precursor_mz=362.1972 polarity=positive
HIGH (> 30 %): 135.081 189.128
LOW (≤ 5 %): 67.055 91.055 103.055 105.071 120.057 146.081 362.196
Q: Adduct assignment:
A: [M+H]+
Q: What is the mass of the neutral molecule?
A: 361.1889
Q: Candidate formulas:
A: C13H25ClFN9 (-1.7 ppm), C20H27NO5 (+2.8 ppm), C16H29FN3O3P (-8.7 ppm); 40 CHNOPSFCl formulas within 10 ppm
Q: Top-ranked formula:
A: C20H27NO5
Q: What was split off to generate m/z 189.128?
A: C7H11NO4
Q: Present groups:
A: carboxylic acid; amide; methoxy; benzene ring; morpholine
Q: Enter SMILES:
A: c1cc(C2(C(=O)N3CCOC(CC(=O)O)C3)CCCC2)cc(OC)c1C
Q: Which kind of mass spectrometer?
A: Bruker timsTOF Pro 2
Q: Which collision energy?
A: stepped 20/40/60 eV
Q: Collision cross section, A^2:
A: 183.4
